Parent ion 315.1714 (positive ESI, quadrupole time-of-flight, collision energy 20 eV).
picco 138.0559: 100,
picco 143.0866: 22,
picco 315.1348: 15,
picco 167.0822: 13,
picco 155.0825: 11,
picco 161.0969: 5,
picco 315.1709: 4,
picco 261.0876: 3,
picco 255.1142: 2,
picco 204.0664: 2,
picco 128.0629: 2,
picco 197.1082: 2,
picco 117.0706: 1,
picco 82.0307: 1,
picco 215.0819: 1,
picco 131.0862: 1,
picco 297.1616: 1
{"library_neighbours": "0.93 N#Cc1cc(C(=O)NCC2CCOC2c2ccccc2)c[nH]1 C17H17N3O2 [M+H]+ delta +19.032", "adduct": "[M+H]+", "formula": "C18H22N2O3", "fragments": "167.0822 C8H11N2O2+; 161.0969 C11H13O+; 155.0825 C7H11N2O2+; 143.0866 C11H11+; 138.0559 C7H8NO2+", "smiles": "CCc1onc(C)c1C(=O)NCC1CCOC1c1ccccc1"}
